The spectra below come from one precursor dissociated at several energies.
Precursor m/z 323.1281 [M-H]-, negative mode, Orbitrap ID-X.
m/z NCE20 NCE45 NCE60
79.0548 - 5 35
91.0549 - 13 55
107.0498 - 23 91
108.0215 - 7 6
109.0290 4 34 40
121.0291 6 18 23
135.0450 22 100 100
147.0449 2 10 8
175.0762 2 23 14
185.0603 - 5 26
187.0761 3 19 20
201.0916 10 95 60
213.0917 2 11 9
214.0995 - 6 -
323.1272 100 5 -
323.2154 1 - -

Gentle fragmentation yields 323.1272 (C20H19O4-) as the main ion, while stronger fragmentation makes 135.0450 (C8H7O2-) the main ion.
fragments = 213.0917 C14H13O2-, 201.0916 C13H13O2-, 187.0761 C12H11O2-, 185.0603 C12H9O2-, 175.0762 C11H11O2-, 135.0450 C8H7O2-, 121.0291 C7H5O2-, 109.0290 C6H5O2-
formula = C20H20O4
np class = Shikimates and Phenylpropanoids; Isoflavonoids
name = Glabridin
smiles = CC1(C)C=Cc2c(ccc3c2OCC(c2ccc(O)cc2O)C3)O1
